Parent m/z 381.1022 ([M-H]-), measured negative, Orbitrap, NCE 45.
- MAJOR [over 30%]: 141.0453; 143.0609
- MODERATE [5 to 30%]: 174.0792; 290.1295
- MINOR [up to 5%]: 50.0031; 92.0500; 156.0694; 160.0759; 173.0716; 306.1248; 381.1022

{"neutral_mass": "382.1100", "formula": "C19H18N4O3S", "fragments": "174.0792 C10H10N2O-", "groups": "lactam; aniline nitrogen; sulfonamide; benzene ring; pyrazole", "smiles": "O=C1CCCc2cc(NS(=O)(=O)c3cnn(-c4ccccc4)c3)ccc2N1"}
